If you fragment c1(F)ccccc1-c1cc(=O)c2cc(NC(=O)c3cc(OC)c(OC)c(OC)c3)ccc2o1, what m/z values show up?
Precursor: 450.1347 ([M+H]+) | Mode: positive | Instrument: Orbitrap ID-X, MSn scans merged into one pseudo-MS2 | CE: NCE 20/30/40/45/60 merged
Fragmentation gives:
450.1338 95 C25H21FNO6+
282.0561 26 C16H9FNO3+
240.0689 10
195.0650 100 C10H11O4+
181.0492 8 C9H9O4+
167.0702 8 C9H11O3+
154.0621 30 C8H10O3+
152.0467 11 C8H8O3+
139.0752 9 C8H11O2+
139.0389 9
81.0334 14
53.0385 17
